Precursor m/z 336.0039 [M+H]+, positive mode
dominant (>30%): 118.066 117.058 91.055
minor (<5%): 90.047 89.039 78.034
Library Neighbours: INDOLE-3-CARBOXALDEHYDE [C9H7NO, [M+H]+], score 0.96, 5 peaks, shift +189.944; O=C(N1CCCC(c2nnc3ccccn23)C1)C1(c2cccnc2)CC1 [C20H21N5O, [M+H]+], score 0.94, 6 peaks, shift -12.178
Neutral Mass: 334.9957
Formula: C15H11BrFNO2
Smiles: O=C(OC1CCc2cccnc21)c1ccc(F)cc1Br
Instrument: Bruker timsTOF Pro 2
Collision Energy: 60 eV
Ccs: 163.2
